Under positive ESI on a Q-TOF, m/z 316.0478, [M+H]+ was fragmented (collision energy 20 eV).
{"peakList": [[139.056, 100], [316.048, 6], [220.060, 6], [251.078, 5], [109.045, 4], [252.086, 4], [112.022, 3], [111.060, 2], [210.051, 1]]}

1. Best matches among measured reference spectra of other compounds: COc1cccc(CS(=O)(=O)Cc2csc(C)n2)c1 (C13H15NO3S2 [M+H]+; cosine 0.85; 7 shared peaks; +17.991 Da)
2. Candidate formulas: C13H14FNO3S2 (+1.9 ppm), C9H15Cl2N3O5 (+5.2 ppm), C7H14ClF4N3O2S (-8.3 ppm), C8H12F3N5OS2 (-9.6 ppm); 69 CHNOPSFCl formulas within 10 ppm
3. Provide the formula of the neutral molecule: C13H14FNO3S2
4. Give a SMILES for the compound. COc1ccc(F)cc1CS(=O)(=O)Cc1csc(C)n1
